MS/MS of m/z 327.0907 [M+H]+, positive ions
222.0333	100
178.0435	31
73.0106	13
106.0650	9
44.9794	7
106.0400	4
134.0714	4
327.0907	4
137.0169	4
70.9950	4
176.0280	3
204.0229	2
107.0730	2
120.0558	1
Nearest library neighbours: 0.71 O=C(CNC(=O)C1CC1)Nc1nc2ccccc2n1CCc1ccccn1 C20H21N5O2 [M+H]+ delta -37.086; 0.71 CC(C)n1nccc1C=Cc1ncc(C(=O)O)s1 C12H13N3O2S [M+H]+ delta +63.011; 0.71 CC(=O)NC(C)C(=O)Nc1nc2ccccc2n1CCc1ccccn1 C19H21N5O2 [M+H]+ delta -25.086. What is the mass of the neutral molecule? 326.0837. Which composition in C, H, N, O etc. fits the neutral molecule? C16H14N4O2S. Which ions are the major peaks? 222.0333 C9H8N3O2S+, 178.0435 C8H8N3S+, 106.0650 C7H8N+. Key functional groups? ester; pyridine; thiazole; pyrimidine. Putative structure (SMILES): Cc1nc(-c2ncccn2)sc1C(=O)OC(C)c1ccncc1. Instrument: Orbitrap ID-X. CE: NCE 20/30/60 merged.
